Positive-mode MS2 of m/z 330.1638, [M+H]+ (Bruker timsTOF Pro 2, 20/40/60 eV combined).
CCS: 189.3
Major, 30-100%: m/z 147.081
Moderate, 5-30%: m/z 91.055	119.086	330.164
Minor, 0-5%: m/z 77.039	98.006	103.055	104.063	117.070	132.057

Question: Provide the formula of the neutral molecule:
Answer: C18H23N3OS
Question: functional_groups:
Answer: amide; tertiary amine; benzene ring; piperazine; thiazole
Question: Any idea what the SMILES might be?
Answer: CC(C)c1ccc(C(=O)N2CCN(Cc3cncs3)CC2)cc1
